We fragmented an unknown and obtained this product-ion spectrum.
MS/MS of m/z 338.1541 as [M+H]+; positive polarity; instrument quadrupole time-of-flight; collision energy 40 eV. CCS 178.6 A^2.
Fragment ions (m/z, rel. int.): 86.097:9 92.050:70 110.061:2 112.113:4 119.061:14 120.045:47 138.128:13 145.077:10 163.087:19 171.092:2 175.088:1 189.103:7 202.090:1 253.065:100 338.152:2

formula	C16H23N3O3S
smiles	Cc1cccc(C(=O)NC2CS(=O)(=O)CC2N2CCCCC2)n1
